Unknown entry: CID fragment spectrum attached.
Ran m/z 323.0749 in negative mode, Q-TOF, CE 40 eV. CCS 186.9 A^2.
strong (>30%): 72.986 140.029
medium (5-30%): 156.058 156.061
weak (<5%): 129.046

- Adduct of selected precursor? [M-H]-
- Give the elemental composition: C12H16N6OS2
- Which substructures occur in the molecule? aniline nitrogen, urea, thiazole
- Deduced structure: CN(C)c1nc(CNC(=O)Nc2nnc(C3CC3)s2)cs1
